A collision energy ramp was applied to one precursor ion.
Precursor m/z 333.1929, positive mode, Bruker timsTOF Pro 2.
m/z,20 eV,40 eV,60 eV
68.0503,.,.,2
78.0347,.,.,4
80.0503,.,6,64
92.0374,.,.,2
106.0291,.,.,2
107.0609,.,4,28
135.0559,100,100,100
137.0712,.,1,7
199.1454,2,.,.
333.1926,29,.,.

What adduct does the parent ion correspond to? [M+H]+
Exercise: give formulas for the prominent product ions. 135.0559 C7H7N2O+, 107.0609 C6H7N2+, 80.0503 C5H6N+
Provide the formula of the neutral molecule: C17H24N4O3
Annotated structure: O=C(N)C1CCC(C2CCN(C(=O)c3ccc(NC)nc3)CC2)O1
